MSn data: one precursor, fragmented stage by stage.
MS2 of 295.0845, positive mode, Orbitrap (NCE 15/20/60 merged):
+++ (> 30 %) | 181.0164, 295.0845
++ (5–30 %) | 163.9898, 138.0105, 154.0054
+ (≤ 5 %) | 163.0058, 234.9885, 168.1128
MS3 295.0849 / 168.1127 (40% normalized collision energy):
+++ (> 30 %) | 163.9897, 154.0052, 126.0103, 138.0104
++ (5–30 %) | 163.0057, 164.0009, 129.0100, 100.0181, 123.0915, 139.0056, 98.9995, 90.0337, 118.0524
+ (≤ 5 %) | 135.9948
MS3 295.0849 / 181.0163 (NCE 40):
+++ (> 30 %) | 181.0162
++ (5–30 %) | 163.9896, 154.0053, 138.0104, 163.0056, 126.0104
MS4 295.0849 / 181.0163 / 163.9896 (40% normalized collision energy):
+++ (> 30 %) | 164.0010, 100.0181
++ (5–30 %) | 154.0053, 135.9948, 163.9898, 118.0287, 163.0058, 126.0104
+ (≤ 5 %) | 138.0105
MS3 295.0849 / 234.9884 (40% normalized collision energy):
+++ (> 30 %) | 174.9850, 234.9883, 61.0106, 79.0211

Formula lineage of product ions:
C14H16ClN2O3+, minus C6H10O2 gives C8H6ClN2O+, minus H3N gives C8H3ClNO+
Question: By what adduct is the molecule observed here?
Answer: [M+H]+
Question: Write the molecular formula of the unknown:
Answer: C14H15ClN2O3
Question: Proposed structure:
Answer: n1cn(CC2(O)CCCOC2)c(=O)c2ccc(Cl)cc12
